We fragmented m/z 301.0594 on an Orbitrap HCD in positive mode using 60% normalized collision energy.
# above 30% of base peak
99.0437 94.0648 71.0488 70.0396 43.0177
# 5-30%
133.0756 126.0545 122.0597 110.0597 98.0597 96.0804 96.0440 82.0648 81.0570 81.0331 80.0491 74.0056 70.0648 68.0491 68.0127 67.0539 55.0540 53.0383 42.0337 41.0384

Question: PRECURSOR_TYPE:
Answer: [M+H]+
Question: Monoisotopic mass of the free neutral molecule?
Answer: 300.0528
Question: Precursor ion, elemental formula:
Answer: C10H13N4O5S+
Question: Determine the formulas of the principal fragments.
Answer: 122.0597 C7H8NO+, 99.0437 C5H7O2+, 71.0488 C4H7O+, 70.0396 C2H4N3+, 68.0491 C4H6N+, 68.0127 C3H2NO+, 53.0383 C4H5+, 43.0177 C2H3O+
Question: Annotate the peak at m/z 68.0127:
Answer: C3H2NO+
Question: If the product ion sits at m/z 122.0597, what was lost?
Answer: C3H5N3O4S
Question: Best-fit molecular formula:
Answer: C10H12N4O5S
Question: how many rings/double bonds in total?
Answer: 7
Question: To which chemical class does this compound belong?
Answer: Carboxylic acids and derivatives / Amino acids, peptides, and analogues
Question: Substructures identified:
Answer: carboxylic acid; lactam
Question: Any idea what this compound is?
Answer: Tazobactam
Question: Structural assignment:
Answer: CC1(Cn2ccnn2)C(C(=O)O)N2C(=O)CC2S1(=O)=O
